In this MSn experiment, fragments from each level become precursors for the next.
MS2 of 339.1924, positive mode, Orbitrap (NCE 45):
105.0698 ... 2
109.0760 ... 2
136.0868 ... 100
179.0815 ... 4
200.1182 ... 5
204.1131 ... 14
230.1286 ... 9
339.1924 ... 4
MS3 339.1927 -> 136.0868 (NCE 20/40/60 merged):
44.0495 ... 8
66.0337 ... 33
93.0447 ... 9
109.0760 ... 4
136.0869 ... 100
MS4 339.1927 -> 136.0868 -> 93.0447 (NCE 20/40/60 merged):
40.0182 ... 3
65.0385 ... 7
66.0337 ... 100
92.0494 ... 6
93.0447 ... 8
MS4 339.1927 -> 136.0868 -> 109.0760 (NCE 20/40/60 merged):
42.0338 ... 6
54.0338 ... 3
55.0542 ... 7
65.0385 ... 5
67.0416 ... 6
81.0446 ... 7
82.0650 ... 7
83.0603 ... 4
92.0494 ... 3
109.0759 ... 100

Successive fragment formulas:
C18H23N6O+ -(C11H13N3O)-> C7H10N3+ -(C2H5N)-> C5H5N2+
C18H23N6O+ -(C11H13N3O)-> C7H10N3+ -(CHN)-> C6H9N2+
Ion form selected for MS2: [M+H]+. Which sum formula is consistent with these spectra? C18H22N6O. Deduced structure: Cc1cncnc1N1CCN(C(=O)c2cc3c(nn2)CCCC3)CC1.
